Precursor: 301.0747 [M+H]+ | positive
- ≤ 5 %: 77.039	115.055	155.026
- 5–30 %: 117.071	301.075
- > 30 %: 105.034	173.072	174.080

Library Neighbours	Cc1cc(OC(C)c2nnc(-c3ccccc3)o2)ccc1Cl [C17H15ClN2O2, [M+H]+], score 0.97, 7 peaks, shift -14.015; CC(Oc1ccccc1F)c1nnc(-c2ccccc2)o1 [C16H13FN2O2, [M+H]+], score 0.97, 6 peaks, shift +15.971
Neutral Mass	300.0666
Formula	C16H13ClN2O2
Fragments	174.080 C10H10N2O+, 105.034 C7H5O+
Smiles	c1ccccc1-c1nnc(C(C)Oc2ccccc2Cl)o1
Instrument	Bruker timsTOF Pro 2
Collision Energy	20 eV
Ccs	166.9
